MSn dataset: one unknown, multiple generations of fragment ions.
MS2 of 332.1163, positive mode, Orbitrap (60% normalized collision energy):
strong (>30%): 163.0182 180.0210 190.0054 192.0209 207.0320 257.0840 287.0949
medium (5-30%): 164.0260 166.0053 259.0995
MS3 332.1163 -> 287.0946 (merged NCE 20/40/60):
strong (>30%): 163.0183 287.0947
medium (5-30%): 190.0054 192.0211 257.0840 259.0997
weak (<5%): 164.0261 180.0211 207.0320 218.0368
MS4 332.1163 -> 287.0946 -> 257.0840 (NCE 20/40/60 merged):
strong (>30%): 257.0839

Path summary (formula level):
C17H19ClN3O2+ -(CH3NO)-> C16H16ClN2O+ -(CH2O)-> C15H14ClN2+
Q: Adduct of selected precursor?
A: [M+H]+
Q: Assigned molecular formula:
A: C17H18ClN3O2
Q: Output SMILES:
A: NC(=O)C1(NC(=O)c2ccc(Cl)c3ncccc23)CCCCC1
